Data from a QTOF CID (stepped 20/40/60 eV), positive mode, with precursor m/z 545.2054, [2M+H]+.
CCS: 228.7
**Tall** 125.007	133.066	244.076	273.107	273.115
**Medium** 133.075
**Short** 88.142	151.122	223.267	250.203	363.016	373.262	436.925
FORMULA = C15H16N2OS
FRAGMENTS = 133.075 C8H9N2+; 125.007 C6H5OS+
GROUPS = amide, secondary amine, benzene ring, thiophene
SMILES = Cc1ccsc1C(=O)Nc1ccc2c(c1)CNCC2
